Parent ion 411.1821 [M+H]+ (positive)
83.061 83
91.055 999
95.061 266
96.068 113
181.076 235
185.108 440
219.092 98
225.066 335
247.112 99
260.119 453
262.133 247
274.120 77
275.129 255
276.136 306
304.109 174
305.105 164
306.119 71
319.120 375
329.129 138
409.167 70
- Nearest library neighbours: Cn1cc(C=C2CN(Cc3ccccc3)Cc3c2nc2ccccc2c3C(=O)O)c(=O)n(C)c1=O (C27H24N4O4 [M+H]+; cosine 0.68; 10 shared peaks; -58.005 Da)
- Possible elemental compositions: C25H22N4O2 (+1.3 ppm), C12H29F2N4O7P (+1.5 ppm), C21H30O6S (-3.6 ppm); 132 CHNOPSFCl formulas within 10 ppm
- What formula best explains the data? C25H22N4O2
- Product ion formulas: 319.120 C18H15N4O2+; 260.119 C17H14N3+; 225.066 C13H9N2O2+; 185.108 C12H13N2+; 91.055 C7H7+
- Exam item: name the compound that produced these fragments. 2-benzyl-4-[(1-methyl-1H-imidazol-4-yl)methylidene]-1H,2H,3H,4H-benzo[b]1,6-naphthyridine-10-carboxylic acid
- Suggested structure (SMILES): Cn1cnc(C=C2CN(Cc3ccccc3)Cc3c2nc2ccccc2c3C(=O)O)c1
- Which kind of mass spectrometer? Bruker timsTOF Pro 2
- CE: 40 eV
- CCS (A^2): 202.6
